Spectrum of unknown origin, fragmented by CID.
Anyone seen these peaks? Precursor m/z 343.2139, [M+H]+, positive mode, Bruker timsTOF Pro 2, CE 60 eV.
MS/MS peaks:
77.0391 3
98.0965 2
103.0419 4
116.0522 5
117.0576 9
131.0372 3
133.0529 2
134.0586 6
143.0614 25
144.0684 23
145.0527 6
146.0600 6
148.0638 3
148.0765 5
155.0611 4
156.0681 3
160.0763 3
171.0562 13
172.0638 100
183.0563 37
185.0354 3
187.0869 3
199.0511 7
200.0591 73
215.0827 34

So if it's [M+H]+, the molecule itself is 343.2139 - 1.0073 = 342.2066 Da.
Mass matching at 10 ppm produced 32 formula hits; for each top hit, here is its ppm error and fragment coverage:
C12H26N10S +1.1 ppm, 45%
C19H26N4O2 +3.1 ppm, 99%
C14H27ClN8 +5.6 ppm, 83%
C12H23FN10O +7.6 ppm, 47%
Best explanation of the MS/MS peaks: C19H26N4O2 (+3.1 ppm, RDBE 9).
Explaining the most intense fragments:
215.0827 C12H11N2O2+, loss of C7H16N2
200.0591 C11H8N2O2+, loss of C8H19N2
183.0563 C11H7N2O+, loss of C8H20N2O
172.0638 C10H8N2O+, loss of C9H19N2O
171.0562 C10H7N2O+, loss of C9H20N2O
144.0684 C9H8N2+, loss of C10H19N2O2
143.0614 C9H7N2+, loss of C10H20N2O2
Fragmentation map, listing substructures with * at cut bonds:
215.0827 *C(=O)c1cnn(-c2ccccc2OC)c1C
183.0563 *C(=O)c1cnn(-c2ccccc2*)c1C
Hence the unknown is COc1ccccc1-n1ncc(C(=O)N(C)C2CCN(C)CC2)c1C, corresponding to C19H26N4O2.
